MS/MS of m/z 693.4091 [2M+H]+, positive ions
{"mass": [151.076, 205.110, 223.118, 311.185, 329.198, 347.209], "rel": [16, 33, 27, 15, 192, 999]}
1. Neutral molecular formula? C18H26N4O3
2. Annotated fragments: 347.209 C18H27N4O3+, 329.198 C18H25N4O2+, 205.110 C10H13N4O+
3. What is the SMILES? c1(C(=O)NCC2CC(c3nncn3C)CC2O)cc(CC)c(CC)o1
4. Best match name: 4,5-diethyl-N-{[(1R,2R,4S)-2-hydroxy-4-(4-methyl-4H-1,2,4-triazol-3-yl)cyclopentyl]methyl}furan-2-carboxamide
5. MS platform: Bruker timsTOF Pro 2
6. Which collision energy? 40 eV
7. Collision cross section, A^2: 260.1
